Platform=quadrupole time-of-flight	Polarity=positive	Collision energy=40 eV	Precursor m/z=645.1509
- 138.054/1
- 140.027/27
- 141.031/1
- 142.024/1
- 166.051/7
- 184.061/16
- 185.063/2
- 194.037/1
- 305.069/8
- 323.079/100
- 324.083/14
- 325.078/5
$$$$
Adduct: [2M+H]+
Formula: C15H15ClN2O4
Precursor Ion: C30H31Cl2N4O8+
Groups: carboxylic acid; amide; lactam; benzene ring; aryl chloride
Name: 1-[1-(4-chlorophenyl)-5-oxopyrrolidine-3-amido]cyclopropane-1-carboxylic acid
Smiles: c1(Cl)ccc(N2CC(C(=O)NC3(C(=O)O)CC3)CC2=O)cc1
